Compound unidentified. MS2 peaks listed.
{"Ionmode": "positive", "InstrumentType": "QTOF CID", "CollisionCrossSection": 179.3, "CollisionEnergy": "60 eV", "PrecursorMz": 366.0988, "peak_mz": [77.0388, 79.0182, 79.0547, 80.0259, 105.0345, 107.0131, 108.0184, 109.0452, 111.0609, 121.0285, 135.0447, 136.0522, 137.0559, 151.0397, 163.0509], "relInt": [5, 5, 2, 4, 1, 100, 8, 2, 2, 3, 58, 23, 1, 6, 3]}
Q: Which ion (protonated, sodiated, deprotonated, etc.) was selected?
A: [M+H]+
Q: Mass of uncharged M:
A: 365.0909
Q: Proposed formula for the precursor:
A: C15H19F3NO4S+
Q: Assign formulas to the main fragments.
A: 136.0522 C8H8O2+, 107.0131 C6H3O2+, 77.0388 C6H5+
Q: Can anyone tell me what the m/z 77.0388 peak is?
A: C6H5+
Q: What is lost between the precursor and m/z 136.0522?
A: C7H11F3NO2S
Q: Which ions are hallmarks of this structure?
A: 77.0388 = phenyl
Q: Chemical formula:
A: C15H18F3NO4S
Q: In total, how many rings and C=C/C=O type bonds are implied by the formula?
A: 6
Q: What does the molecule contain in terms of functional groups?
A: sulfonamide; benzene ring; trifluoromethyl
Q: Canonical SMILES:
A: O=S(=O)(NC1CCC(C(F)(F)F)CC1)c1ccc2c(c1)OCCO2
